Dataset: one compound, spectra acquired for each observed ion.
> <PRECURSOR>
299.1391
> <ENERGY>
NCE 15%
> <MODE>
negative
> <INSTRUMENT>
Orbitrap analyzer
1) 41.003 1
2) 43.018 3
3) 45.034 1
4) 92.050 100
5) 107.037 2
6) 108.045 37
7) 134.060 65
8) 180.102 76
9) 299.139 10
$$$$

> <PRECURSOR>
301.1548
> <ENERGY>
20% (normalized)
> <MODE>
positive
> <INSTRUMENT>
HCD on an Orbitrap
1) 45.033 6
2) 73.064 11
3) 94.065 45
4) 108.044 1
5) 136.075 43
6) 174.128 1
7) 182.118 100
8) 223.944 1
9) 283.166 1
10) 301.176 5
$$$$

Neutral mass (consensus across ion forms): 300.1464 from 299.1391 as [M-H]-; 300.1475 from 301.1548 as [M+H]+
FORMULA	C17H20N2O3
FRAGMENTS	from the [M-H]- precursor, 180.102 C10H14NO2-; 134.060 C8H8NO-; 108.045 C6H6NO-; 92.050 C6H6N-; 43.018 C2H3O-
SMILES	CCOCCOc1ccccc1NC(=O)Nc1ccccc1
